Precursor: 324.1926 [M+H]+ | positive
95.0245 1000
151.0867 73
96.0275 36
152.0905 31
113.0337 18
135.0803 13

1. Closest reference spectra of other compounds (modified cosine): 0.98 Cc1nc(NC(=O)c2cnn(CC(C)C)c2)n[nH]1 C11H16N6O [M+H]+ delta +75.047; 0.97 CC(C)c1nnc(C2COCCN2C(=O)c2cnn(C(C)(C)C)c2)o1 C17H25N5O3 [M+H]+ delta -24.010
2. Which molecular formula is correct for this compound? C16H25N3O4
3. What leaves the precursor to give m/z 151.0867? C8H15NO3
4. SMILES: CC(C)(C)n1cc(C(=O)NCC(C(=O)O)C2CCOCC2)cn1
5. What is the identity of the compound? 3-[(1-tert-butyl-1H-pyrazol-4-yl)formamido]-2-(oxan-4-yl)propanoic acid
6. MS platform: Bruker timsTOF Pro 2
7. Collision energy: 40 eV
8. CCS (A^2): 183.0
